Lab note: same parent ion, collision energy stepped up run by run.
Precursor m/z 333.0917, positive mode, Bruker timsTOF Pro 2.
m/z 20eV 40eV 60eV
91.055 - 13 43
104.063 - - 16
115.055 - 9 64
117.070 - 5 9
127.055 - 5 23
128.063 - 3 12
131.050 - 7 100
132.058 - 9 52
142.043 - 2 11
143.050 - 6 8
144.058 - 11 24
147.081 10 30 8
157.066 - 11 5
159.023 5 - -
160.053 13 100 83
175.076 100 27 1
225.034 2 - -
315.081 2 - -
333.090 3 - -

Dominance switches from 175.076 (C11H11O2+) to 131.050 (C9H7O+) across the collision energy range.
How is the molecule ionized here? [M+H]+
What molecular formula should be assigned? C16H16N2O4S
Assigned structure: COc1ccccc1C1CC1C(=O)NCc1nc(C(=O)O)cs1
